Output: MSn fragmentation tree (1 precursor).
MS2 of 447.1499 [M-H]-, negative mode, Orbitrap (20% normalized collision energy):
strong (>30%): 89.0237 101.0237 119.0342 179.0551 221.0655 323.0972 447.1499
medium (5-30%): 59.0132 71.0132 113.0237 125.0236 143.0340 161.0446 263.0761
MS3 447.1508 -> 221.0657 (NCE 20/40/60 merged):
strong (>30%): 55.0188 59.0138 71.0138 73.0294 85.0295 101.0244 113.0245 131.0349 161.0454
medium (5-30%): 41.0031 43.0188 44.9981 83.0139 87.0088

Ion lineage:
C19H27O12- -(C11H14O5)-> C8H13O7-
FORMULA: C19H28O12
SMILES: c1c(O)cc(C)cc1OC1OC(COC2OC(CO)C(O)C(O)C2O)C(O)C(O)C1O
NAME: Orcinol gentiobioside
MAIN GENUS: Curculigo
